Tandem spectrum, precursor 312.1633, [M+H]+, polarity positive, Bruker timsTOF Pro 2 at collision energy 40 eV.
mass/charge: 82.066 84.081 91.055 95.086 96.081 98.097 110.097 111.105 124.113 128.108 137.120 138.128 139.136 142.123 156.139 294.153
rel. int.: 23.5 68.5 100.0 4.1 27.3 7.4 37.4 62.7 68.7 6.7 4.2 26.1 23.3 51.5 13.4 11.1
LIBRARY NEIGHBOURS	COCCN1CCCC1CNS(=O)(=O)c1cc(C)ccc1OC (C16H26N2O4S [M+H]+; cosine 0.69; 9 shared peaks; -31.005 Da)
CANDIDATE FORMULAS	C16H25NO3S (+1.6 ppm), C13H26FNO4S (-2.0 ppm), C11H26ClN5OS (+4.4 ppm), C12H25NO8 (-6.4 ppm), C16H22FNO4 (+8.8 ppm); 24 CHNOPSFCl formulas within 10 ppm
FORMULA	C16H25NO3S
DIAGNOSTIC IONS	91.055 = benzyl/tropylium; 84.081 = tetrahydropyridinium (piperidine type)
GROUPS	sulfone; alcohol; tertiary amine; benzene ring; piperidine
SMILES	CC(O)C1CCCCN1CCS(=O)(=O)Cc1ccccc1
